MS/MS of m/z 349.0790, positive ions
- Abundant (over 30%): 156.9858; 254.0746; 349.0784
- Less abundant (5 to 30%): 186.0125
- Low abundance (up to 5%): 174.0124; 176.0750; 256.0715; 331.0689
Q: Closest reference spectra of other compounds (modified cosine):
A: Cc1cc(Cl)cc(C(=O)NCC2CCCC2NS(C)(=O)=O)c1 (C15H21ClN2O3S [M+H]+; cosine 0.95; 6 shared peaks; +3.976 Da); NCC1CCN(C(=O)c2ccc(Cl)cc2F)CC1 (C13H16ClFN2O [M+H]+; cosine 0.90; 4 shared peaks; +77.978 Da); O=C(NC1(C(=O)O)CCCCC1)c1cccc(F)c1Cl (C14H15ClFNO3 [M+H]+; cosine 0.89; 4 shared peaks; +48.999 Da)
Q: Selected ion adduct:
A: [M+H]+
Q: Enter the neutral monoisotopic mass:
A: 348.0711
Q: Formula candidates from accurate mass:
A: C14H18ClFN2O3S (+1.9 ppm), C12H20ClF3N2S2 (+2.5 ppm), C10H16F3N2O6P (+5.5 ppm), C10H14ClFN8OS (+9.6 ppm); 119 CHNOPSFCl formulas within 10 ppm
Q: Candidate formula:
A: C14H18ClFN2O3S
Q: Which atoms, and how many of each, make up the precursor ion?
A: C14H19ClFN2O3S+
Q: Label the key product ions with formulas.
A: 254.0746 C13H14ClFNO+; 186.0125 C8H6ClFNO+; 174.0124 C7H6ClFNO+
Q: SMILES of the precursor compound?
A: C(=O)(NCC1CCCC1NS(C)(=O)=O)c1ccc(F)cc1Cl
Q: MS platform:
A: Bruker timsTOF Pro 2
Q: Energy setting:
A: 20 eV
Q: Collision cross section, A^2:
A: 173.1
